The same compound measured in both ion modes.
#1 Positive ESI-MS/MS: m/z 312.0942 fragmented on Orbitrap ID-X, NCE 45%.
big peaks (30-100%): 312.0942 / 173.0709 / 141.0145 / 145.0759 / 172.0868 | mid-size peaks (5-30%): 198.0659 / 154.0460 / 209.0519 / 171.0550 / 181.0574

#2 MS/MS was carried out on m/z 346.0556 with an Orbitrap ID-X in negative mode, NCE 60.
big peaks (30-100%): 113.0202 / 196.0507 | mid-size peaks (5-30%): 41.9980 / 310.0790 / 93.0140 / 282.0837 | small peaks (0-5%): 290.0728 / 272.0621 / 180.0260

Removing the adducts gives 311.0869 from 312.0942 as [M+H]+; 311.0862 from 346.0556 as [M+Cl]-.
- what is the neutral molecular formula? C17H11F2N3O
- Assign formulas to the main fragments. from the [M+Cl]- precursor, 310.0790 C17H10F2N3O-, 196.0507 C11H6N3O-, 113.0202 C6H3F2-, 93.0140 C6H2F-, 41.9980 CNO-
- Annotation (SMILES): O=C(Nc1cnc(-c2ccccc2)nc1)c1ccc(F)c(F)c1
